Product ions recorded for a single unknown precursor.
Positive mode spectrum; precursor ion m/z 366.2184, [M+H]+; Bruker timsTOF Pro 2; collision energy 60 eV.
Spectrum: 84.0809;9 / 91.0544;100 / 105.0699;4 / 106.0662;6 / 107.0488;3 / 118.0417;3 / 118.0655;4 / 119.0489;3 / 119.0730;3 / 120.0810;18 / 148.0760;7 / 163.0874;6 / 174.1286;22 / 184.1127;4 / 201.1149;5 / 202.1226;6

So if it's [M+H]+, the molecule itself is 366.2184 - 1.0073 = 365.2111 Da.
With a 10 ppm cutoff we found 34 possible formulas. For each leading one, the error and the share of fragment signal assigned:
C19H28FN3O3 -0.9 ppm, 100%
C22H27N3O2 +2.2 ppm, 100%
C17H28ClN7 +4.5 ppm, 100%
C22H27N3O2 or C17H28ClN7? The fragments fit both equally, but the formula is C22H27N3O2 (+2.2 ppm, RDBE 11).
Formulas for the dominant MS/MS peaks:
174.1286 C12H16N+, loss of C10H12N2O2
148.0760 C9H10NO+, loss of C13H18N2O
120.0810 C8H10N+, loss of C14H18N2O2
91.0544 C7H7+, loss of C15H21N3O2; benzyl/tropylium
84.0809 C5H10N+, loss of C17H18N2O2; tetrahydropyridinium (piperidine type)
Substructures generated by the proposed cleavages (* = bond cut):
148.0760 *C(=O)c1cccc(N(C)C)c1
120.0810 *c1cccc(N(C)C)c1
91.0544 *Cc1ccc(*)cc1
84.0809 *N1CCCCC1
The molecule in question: 3-(dimethylamino)-N-{[4-(piperidine-1-carbonyl)phenyl]methyl}benzamide (C22H27N3O2), SMILES CN(C)c1cccc(C(=O)NCc2ccc(C(=O)N3CCCCC3)cc2)c1.
Isomers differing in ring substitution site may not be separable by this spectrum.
